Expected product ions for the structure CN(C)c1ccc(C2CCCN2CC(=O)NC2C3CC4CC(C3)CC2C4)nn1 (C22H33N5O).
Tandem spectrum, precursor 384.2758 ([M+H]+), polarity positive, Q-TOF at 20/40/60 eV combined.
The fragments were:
> 30 %:
205.1457 [C11H17N4+]	384.2772 [C22H34N5O+]	135.1176 [C10H15+]	176.1191 [C10H14N3+]
5–30 %:
233.1406 [C12H17N4O+]	164.1190 [C9H14N3+]	261.1974 [C16H25N2O+]	177.1160 [C9H13N4+]	174.1036 [C10H12N3+]
≤ 5 %:
124.0877 [C6H10N3+]	93.0709 [C7H9+]	107.0864 [C8H11+]	133.0766 [C8H9N2+]
Collision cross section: 202.2
